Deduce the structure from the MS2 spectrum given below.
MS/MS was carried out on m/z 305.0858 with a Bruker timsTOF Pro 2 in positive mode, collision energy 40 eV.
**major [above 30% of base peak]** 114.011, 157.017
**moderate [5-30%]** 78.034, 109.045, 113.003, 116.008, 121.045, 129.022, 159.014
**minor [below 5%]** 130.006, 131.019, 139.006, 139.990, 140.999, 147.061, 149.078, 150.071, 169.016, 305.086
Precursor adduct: [M+H]+
Molecular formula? C16H14ClFN2O
Propose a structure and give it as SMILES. O=C(NCC1(c2ccc(F)cc2)CC1)c1ccncc1Cl
